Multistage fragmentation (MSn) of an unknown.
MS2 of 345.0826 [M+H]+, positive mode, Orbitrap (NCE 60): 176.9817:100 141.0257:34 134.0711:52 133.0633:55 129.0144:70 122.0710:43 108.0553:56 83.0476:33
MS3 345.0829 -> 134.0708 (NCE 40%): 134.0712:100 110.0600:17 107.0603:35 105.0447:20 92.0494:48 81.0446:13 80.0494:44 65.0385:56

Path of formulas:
C13H15F2N4O3S+ -(C6H7F2NO3S)-> C7H8N3+
FORMULA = C13H14F2N4O3S
NAME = 2,4-difluoro-N-{[(2R,5S)-5-(1H-1,2,4-triazol-5-yl)oxolan-2-yl]methyl}benzene-1-sulfonamide
SMILES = O=S(=O)(NCC1CCC(c2ncn[nH]2)O1)c1ccc(F)cc1F
